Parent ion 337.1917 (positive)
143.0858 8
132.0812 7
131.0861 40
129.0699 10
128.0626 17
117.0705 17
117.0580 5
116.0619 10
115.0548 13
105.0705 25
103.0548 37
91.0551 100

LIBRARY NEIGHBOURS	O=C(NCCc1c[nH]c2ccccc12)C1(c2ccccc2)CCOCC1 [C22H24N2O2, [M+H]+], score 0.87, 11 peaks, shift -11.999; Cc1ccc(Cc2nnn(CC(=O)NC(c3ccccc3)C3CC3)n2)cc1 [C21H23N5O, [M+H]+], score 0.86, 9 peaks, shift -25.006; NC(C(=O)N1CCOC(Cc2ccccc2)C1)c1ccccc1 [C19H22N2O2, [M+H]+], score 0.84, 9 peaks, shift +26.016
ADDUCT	[M+H]+
FORMULA	C21H24N2O2
PRECURSOR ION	C21H25N2O2+
SMILES	NC1c2ccccc2CC1NC(=O)C1(c2ccccc2)CCOCC1
NAME	N-[(1R,2R)-1-amino-2,3-dihydro-1H-inden-2-yl]-4-phenyloxane-4-carboxamide
INSTRUMENT	Bruker timsTOF Pro 2
COLLISION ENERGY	60 eV
CCS	187.2
